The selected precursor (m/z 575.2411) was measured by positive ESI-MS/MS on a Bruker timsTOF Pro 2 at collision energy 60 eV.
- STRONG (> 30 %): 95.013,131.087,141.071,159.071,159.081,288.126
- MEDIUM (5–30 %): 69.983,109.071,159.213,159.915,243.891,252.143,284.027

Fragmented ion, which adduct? [2M+H]+
Formula: C16H17NO4
Which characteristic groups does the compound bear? amide, alcohol, methoxy, benzene ring, pyrrolidine, furan
Structural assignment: c1ccc(C2CC(O)CN2C(=O)c2ccoc2)cc1OC
